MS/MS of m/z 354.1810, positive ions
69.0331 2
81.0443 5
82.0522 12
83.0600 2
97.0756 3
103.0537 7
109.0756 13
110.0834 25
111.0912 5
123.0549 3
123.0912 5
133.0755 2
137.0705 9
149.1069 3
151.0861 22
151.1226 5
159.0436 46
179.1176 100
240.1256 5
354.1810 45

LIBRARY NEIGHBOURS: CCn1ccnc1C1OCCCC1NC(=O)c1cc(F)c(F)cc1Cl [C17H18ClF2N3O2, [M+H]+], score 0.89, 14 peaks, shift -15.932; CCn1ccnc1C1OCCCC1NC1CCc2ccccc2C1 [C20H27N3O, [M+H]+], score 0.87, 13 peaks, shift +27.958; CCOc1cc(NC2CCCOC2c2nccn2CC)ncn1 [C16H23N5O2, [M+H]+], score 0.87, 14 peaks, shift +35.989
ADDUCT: [M+H]+
NEUTRAL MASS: 353.1739
FORMULA: C20H23N3O3
PRECURSOR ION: C20H24N3O3+
FRAGMENTS: 179.1176 C10H15N2O+, 159.0436 C10H7O2+, 151.0861 C8H11N2O+, 110.0834 C6H10N2+, 109.0756 C6H9N2+
SMILES: CCn1ccnc1C1OCCCC1NC(=O)c1oc2ccccc2c1C
INSTRUMENT: Orbitrap ID-X
COLLISION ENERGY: merged NCE 20/45/60
